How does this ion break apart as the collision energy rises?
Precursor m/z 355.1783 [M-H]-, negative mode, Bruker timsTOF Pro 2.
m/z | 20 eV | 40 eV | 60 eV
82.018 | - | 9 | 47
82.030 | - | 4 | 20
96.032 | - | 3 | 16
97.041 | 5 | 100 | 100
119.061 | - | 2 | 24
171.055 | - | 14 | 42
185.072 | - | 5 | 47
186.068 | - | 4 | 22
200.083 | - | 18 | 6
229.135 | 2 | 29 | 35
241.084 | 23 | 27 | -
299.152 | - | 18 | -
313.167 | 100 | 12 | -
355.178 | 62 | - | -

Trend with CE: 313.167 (C17H21N4O2-) dominant early, 97.041 (C4H5N2O-) dominant late.
1. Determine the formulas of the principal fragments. 313.167 C17H21N4O2-; 299.152 C16H19N4O2-; 229.135 C14H17N2O-; 200.083 C11H10N3O-; 186.068 C10H8N3O-; 185.072 C11H9N2O-; 171.055 C10H7N2O-; 119.061 C7H7N2-
2. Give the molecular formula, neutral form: C19H24N4O3
3. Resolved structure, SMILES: c1cc2c(cc1NC(CCCC)C(=O)Nc1cc(C)on1)NC(=O)CC2
